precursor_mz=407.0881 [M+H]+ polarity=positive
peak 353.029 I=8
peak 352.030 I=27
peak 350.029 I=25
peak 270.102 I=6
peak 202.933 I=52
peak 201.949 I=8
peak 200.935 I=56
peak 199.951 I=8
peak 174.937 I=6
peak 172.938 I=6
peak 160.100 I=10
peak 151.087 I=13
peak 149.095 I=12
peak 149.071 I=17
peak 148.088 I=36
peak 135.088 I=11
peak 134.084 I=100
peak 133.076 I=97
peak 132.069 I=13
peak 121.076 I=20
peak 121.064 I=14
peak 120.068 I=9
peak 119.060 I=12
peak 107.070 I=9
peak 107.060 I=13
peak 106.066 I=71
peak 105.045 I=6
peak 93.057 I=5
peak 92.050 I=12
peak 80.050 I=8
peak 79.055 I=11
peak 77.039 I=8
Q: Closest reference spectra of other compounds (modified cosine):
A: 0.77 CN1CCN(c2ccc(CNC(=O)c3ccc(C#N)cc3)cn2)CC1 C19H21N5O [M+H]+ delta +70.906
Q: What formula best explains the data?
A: C18H20BrFN4O
Q: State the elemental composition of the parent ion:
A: C18H21BrFN4O+
Q: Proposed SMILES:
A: CN1CCN(c2ccc(CNC(=O)c3cc(Br)ccc3F)cn2)CC1
Q: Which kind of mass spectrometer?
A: Bruker timsTOF Pro 2
Q: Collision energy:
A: 60 eV
Q: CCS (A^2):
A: 195.6
